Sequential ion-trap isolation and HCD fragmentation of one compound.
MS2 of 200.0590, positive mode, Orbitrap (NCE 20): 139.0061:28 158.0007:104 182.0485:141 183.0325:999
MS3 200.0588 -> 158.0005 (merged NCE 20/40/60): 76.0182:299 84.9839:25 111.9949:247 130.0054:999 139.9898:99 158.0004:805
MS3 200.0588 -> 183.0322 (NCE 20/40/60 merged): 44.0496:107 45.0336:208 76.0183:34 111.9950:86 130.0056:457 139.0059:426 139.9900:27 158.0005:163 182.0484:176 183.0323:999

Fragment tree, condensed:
C8H11ClN3O+ -(H3N)-> C8H8ClN2O+
Which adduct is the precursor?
[M+H]+
Formula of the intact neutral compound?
C8H10ClN3O
Class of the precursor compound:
Organoheterocyclic compounds > Pyridines and derivatives > Pyridinecarboxylic acids and derivatives
Identify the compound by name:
Lazabemide
Write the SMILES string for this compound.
NCCNC(=O)c1ccc(Cl)cn1
